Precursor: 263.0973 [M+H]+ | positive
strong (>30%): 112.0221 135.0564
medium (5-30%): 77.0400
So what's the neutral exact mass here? 262.0888
Which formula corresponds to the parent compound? C12H14N4OS
Calculated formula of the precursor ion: C12H15N4OS+
In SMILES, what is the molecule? CC(NC(=O)c1cc(C2CC2)[nH]n1)c1nccs1
Which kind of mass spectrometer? Bruker timsTOF Pro 2
Energy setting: 40 eV
